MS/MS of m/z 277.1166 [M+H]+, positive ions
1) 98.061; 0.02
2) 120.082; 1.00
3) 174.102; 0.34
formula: C12H15F3N2O2
precursor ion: C12H16F3N2O2+
rdbe: 5
smiles: c1(COC)ccccc1CNC(=O)NCC(F)(F)F
name: 1-{[2-(methoxymethyl)phenyl]methyl}-3-(2,2,2-trifluoroethyl)urea
instrument: Bruker timsTOF Pro 2
collision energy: 20 eV
ccs: 226.7
